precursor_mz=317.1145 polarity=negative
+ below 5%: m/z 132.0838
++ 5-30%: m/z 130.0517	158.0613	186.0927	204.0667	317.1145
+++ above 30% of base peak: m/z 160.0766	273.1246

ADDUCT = [M-H]-
CANDIDATE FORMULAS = C16H18N2O5 (+0.6 ppm), C15H21F2O3P (+6.7 ppm), C11H24F2N2O2S2 (-9.3 ppm), C16H19ClN4O (-9.3 ppm), C10H16F2N8S (+9.8 ppm); 57 CHNOPSFCl formulas within 10 ppm
FORMULA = C16H18N2O5
PRECURSOR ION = C16H17N2O5-
NEUTRAL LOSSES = CO2 (carbon dioxide) to 273.1246
SMILES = c1ccc2c(c1)C(C(=O)N1CCOCC1C(=O)O)CC(=O)N2C
INSTRUMENT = Bruker timsTOF Pro 2
COLLISION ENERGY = 20 eV
CCS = 184.3
